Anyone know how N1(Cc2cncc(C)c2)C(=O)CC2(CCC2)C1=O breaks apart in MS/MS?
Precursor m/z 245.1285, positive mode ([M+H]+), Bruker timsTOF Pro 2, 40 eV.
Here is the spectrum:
217.0979	100	C12H13N2O2+
106.0655	58	C7H8N+
77.0394	6	C6H5+
79.0550	5	C6H7+
171.0924	5	C11H11N2+
145.0768	3	C9H9N2+
96.0451	3	C5H6NO+
124.0397	2	C6H6NO2+
149.0713	2	C8H9N2O+
